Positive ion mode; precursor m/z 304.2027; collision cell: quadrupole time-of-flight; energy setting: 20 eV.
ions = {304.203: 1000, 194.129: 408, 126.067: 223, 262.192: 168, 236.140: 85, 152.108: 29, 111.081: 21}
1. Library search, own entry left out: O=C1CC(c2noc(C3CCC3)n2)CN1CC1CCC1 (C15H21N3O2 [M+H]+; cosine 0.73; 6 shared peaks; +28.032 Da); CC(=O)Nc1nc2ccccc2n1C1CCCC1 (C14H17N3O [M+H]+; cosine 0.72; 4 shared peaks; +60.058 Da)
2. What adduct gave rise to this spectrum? [M+H]+
3. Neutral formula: C17H25N3O2
4. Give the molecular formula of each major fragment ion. 262.192 C15H24N3O+, 236.140 C12H18N3O2+, 194.129 C10H16N3O+, 126.067 C5H8N3O+
5. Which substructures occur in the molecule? lactam
6. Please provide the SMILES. O=C1CC(c2noc(CCC3CCC3)n2)CN1CC1CCC1
